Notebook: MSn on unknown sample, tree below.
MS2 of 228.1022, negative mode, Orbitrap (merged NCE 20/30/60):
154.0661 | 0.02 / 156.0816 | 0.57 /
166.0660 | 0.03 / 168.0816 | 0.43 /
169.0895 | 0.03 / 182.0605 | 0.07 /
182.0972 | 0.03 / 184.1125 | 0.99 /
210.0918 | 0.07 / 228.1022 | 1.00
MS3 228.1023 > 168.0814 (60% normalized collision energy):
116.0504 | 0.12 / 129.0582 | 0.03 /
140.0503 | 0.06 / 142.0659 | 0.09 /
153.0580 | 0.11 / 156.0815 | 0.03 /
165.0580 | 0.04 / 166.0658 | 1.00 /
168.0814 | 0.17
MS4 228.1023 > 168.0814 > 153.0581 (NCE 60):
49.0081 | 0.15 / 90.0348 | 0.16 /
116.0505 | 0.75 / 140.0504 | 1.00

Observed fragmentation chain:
C14H14NO2- -(C2H4O2)-> C12H10N- -(CH3)-> C11H7N-
{"adduct": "[M-H]-", "formula": "C14H15NO2", "smiles": "O=C(O)CC1CCCc2c1[nH]c1ccccc21"}
